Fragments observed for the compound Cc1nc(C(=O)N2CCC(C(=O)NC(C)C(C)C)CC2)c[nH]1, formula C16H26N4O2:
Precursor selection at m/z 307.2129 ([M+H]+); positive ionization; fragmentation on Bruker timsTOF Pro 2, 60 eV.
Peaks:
81.045 25 C4H5N2+; 84.081 15 C5H10N+; 94.065 8 C6H8N+; 109.040 100 C5H5N2O+; 112.076 11 C6H10NO+
